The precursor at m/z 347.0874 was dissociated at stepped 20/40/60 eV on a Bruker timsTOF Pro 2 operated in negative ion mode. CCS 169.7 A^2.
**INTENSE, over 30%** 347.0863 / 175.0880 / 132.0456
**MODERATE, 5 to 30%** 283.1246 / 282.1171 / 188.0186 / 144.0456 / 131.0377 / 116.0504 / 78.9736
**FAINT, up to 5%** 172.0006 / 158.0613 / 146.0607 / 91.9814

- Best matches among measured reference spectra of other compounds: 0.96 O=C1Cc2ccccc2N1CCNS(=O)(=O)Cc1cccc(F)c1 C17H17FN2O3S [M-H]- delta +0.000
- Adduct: [M-H]-
- Formula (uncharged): C17H17FN2O3S
- Count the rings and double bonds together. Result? 10
- Compound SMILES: O=C1Cc2ccccc2N1CCNS(=O)(=O)Cc1ccc(F)cc1
